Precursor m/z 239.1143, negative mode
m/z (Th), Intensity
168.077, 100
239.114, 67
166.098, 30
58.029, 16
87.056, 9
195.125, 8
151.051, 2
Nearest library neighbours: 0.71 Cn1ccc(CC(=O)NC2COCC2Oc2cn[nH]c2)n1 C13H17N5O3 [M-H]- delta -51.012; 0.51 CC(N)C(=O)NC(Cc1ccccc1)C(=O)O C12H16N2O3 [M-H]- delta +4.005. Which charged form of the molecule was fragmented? [M-H]-. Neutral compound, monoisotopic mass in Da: 240.1222. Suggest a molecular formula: C10H16N4O3. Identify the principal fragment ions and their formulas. 168.077 C7H10N3O2-, 166.098 C8H12N3O-, 58.029 C2H4NO-. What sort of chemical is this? Hybrid peptides. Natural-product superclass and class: Amino acids and Peptides > Small peptides. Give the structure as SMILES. c1(CC(NC(=O)CCN)C(=O)O)cncn1C. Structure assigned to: Anserine. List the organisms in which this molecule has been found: Pyropia yezoensis, Caenorhabditis elegans. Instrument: Orbitrap ID-X. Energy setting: NCE 20%.
